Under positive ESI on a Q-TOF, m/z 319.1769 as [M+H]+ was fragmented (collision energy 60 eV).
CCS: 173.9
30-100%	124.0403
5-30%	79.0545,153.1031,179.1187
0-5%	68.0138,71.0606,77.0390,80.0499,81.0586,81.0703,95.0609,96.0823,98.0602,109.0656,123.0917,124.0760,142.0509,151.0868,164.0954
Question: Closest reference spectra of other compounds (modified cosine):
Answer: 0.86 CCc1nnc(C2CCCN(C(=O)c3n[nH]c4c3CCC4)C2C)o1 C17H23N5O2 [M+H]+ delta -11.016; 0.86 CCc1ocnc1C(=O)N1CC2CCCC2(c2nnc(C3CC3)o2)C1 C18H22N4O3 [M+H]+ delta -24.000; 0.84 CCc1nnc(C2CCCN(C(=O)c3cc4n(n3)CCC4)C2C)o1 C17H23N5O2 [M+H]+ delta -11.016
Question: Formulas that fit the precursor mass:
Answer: C16H22N4O3 (+1.4 ppm), C15H27ClN2O3 (-4.4 ppm), C10H23N8O2P (+4.6 ppm); 24 CHNOPSFCl formulas within 10 ppm
Question: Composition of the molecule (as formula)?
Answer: C16H22N4O3
Question: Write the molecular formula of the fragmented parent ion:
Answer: C16H23N4O3+
Question: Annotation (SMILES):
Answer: c1(C(=O)N2CCCC(c3nnc(CC)o3)C2C)ncoc1CC
